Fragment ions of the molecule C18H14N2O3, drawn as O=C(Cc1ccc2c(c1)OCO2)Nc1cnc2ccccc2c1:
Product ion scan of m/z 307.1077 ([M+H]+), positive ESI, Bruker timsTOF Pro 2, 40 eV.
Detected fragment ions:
LOW ABUNDANCE at m/z 118.066; 128.050; 144.069; 146.061.
LESS ABUNDANT at m/z 135.045; 307.109.
ABUNDANT at m/z 145.076; 171.056.
Collision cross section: 175.9
